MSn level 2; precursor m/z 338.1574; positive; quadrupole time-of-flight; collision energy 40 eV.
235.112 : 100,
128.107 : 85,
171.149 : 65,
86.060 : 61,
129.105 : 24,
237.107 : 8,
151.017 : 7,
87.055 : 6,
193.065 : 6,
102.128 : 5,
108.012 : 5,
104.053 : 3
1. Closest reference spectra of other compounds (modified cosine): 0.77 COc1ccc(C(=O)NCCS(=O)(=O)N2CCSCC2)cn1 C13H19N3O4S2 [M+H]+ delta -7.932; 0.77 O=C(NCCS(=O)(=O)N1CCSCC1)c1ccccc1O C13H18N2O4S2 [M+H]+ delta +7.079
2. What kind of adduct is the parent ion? [M+H]+
3. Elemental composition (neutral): C13H27N3O3S2
4. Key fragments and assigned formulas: 235.112 C9H19N2O3S+, 171.149 C9H19N2O+, 151.017 C3H7N2O3S+, 128.107 C7H14NO+, 86.060 C4H8NO+
5. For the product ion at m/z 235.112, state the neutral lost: C4H9NS
6. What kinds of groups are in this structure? sulfonamide; urea; thioether
7. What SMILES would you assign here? CCCN(CCC)C(=O)NCCS(=O)(=O)N1CCSCC1
8. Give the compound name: 3,3-dipropyl-1-[2-(thiomorpholine-4-sulfonyl)ethyl]urea
